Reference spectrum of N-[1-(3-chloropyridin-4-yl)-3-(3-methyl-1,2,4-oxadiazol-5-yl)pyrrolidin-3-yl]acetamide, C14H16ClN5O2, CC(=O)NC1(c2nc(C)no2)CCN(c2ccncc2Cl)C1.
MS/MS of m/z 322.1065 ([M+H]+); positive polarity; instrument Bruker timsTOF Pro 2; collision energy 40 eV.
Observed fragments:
| mz | RA | assignment |
| --- | --- | --- |
| 83.024 | 192 | C3H3N2O+ |
| 141.022 | 999 | C6H6ClN2+ |
| 179.038 | 238 | C9H8ClN2+ |
| 196.064 | 310 | C9H11ClN3+ |
| 207.032 | 236 | C10H8ClN2O+ |
| 238.075 | 455 | C11H13ClN3O+ |
| 249.054 | 344 | C11H10ClN4O+ |
| 263.070 | 362 | C12H12ClN4O+ |
Collision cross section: 175.9
